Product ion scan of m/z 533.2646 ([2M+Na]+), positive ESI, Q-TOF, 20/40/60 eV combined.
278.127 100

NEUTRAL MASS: 255.1372
FORMULA: C15H17N3O
PRECURSOR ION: C30H34N6NaO2+
FRAGMENTS: 278.127 C15H17N3NaO+
